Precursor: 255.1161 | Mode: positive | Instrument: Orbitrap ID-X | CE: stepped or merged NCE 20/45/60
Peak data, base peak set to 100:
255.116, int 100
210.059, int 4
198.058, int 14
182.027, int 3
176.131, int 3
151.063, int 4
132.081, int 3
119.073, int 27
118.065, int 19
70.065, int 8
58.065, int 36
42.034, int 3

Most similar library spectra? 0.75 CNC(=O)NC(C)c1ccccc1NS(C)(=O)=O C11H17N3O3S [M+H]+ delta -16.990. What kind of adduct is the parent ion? [M+H]+. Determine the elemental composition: C12H18N2O2S. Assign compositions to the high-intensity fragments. 210.059 C10H12NO2S+; 198.058 C9H12NO2S+; 176.131 C11H16N2+; 119.073 C8H9N+; 118.065 C8H8N+; 70.065 C4H8N+; 58.065 C3H8N+; 42.034 C2H4N+. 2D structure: CN1CCN(c2ccc(S(C)(=O)=O)cc2)CC1.
